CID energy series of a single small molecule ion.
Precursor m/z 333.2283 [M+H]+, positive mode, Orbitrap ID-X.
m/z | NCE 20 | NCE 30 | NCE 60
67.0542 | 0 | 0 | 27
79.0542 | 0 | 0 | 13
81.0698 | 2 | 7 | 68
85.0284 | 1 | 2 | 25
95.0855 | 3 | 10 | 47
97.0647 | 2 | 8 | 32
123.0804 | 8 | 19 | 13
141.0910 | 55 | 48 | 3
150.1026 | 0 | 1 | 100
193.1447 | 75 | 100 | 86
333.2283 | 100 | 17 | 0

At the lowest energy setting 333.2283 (C18H29N4O2+) is the base peak; at the highest, 150.1026 (C8H12N3+) is.
Question: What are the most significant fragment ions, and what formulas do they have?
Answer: 193.1447 C10H17N4+, 150.1026 C8H12N3+, 141.0910 C8H13O2+, 123.0804 C8H11O+, 97.0647 C6H9O+, 95.0855 C7H11+, 85.0284 C4H5O2+, 81.0698 C6H9+
Question: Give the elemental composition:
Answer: C18H28N4O2
Question: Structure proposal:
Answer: C1(c2cc(N3CCN(C(=O)CCC4CCCCO4)CC3)n[nH]2)CC1
